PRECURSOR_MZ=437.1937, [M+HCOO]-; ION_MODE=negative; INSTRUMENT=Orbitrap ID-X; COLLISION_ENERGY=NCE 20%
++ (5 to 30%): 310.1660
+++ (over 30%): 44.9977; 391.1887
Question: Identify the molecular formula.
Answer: C21H24N6O2
Question: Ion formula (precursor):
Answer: C22H25N6O4-
Question: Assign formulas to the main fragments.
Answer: 391.1887 C21H23N6O2-
Question: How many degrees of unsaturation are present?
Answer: 13
Question: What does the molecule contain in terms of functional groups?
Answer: amide; benzene ring; piperidine; imidazole
Question: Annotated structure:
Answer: Cc1ccc(N2CCCC(NC(=O)c3ccc(-n4c(C)c[nH]c4=O)cc3)C2)nn1
